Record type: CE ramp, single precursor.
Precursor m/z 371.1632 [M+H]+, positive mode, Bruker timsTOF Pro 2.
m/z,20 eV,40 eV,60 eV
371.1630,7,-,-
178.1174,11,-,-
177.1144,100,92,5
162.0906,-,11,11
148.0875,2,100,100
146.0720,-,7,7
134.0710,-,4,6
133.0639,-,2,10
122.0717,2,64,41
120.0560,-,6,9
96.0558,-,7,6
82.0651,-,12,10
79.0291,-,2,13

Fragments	122.0717 C6H8N3+, 82.0651 C5H8N+, 79.0291 C4H3N2+
Formula	C18H19FN6O2
Smiles	Fc1ccc(OCc2noc(CN3CCN(c4ncccn4)CC3)n2)cc1
